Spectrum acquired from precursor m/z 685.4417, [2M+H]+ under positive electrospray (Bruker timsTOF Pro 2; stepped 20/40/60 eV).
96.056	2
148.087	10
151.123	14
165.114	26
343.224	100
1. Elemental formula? C18H26N6O
2. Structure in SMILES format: CCc1nn(C)c(CC)c1CC(=O)N1CCCC1c1ccc(N)nn1
